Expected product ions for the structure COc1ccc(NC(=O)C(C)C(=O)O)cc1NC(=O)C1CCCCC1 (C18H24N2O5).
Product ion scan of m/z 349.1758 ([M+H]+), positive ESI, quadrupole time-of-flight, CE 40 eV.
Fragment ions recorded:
below 5%	180.089 [C9H12N2O2+],188.057,190.074 [C10H10N2O2+]
5-30%	124.063,137.071 [C7H9N2O+],165.067 [C8H9N2O2+],175.087 [C10H11N2O+],195.113 [C10H15N2O2+],203.082 [C11H11N2O2+],206.069 [C10H10N2O3+],247.145 [C14H19N2O2+],249.160 [C14H21N2O2+]
above 30% of base peak	83.086 [C6H11+],139.087 [C7H11N2O+],221.092 [C11H13N2O3+]
